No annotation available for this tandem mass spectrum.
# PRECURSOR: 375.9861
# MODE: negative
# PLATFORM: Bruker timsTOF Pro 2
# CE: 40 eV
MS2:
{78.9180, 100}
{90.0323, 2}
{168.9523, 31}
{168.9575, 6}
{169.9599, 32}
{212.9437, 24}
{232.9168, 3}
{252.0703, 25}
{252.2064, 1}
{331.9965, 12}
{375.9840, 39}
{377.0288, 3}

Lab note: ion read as [M-H]-, so M = 375.9861 + 1.0073 = 376.9934 Da.
Allowing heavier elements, C13H16BrNO5S fits at +0.3 ppm (RDBE 6).
Top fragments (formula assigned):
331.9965 C12H15BrNO3S-, loss of carbon dioxide (CO2)
252.0703 C12H14NO3S-, loss of CHBrO2
212.9437 C7H4BrNO2-, loss of C6H11O3S
169.9599 C6H5BrN-, loss of C7H10O5S
78.9180 Br-, loss of C13H15NO5S; bromide
Substructures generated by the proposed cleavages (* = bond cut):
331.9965 *c1cc(Br)cc(NS(=O)(=O)CC2CCCCO2)c1
252.0703 *c1cc(*)cc(NS(=O)(=O)CC2CCCCO2)c1
212.9437 *Nc1cc(Br)cc(C(=O)O)c1
169.9599 *Nc1cc(*)cc(Br)c1
Identity: 3-bromo-5-[(oxan-2-yl)methanesulfonamido]benzoic acid, C13H16BrNO5S, structure O=C(O)c1cc(Br)cc(NS(=O)(=O)CC2CCCCO2)c1.
